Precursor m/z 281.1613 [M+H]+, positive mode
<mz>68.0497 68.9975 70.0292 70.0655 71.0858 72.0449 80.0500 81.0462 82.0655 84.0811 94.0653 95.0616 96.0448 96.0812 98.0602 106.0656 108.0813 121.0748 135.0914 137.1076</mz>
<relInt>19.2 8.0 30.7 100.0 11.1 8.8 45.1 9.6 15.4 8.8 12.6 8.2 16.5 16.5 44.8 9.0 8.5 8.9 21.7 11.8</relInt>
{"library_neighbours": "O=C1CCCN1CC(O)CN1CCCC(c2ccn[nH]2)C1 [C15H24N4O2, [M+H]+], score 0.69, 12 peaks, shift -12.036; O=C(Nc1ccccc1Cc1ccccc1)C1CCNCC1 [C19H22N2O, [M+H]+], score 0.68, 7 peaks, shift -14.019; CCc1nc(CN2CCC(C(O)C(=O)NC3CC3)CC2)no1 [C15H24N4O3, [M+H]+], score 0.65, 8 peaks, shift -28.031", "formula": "C13H20N4O3", "diagnostic_ions": "70.0655 = pyrrolinium (proline/pyrrolidine immonium)", "groups": "carboxylic acid; amide; pyrrolidine", "smiles": "CC(C)CCn1cc(C(=O)N2CCCC2C(=O)O)nn1", "instrument": "Bruker timsTOF Pro 2", "collision_energy": "60 eV", "ccs": "168.7"}
